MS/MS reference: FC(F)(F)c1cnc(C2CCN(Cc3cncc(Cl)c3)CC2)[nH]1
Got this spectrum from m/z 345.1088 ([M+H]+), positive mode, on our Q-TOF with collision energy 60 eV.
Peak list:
80.050 86 (C5H6N+)
82.066 571 (C5H8N+)
90.034 249 (C6H4N+)
91.042 147
92.050 119 (C6H6N+)
93.058 498
99.000 245
117.026 132 (C4H3F2N2+)
126.011 541 (C6H5ClN+)
127.018 377
128.027 999 (C6H7ClN+)
137.033 111 (C4H4F3N2+)
